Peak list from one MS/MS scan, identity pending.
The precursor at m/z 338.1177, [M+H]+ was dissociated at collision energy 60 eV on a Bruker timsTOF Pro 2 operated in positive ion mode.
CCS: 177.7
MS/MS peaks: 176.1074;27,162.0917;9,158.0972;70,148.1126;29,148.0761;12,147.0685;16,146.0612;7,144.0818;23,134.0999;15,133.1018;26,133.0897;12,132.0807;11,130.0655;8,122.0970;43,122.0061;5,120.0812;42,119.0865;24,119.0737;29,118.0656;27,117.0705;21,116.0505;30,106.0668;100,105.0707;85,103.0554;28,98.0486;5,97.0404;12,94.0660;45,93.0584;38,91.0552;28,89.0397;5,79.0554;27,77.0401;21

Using [M+H]+, the arithmetic 338.1177 - 1.0073 gives 337.1104 Da for M.
Formula: C15H19N3O4S, +2.4 ppm, RDBE 8 (one of 70 candidates at 10 ppm).
Diagnostic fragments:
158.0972 C11H12N+, loss of C4H8N2O4S
122.0970 C8H12N+, loss of C7H8N2O4S
120.0812 C8H10N+, loss of C7H10N2O4S
105.0707 C8H9+, loss of C7H11N3O4S
94.0660 C6H8N+, loss of C9H12N2O4S
The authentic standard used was N-(4-ethylphenyl)-2-[(5-methyl-1,2,4-oxadiazol-3-yl)methanesulfonyl]propanamide, C15H19N3O4S, SMILES CCc1ccc(NC(=O)C(C)S(=O)(=O)Cc2noc(C)n2)cc1.
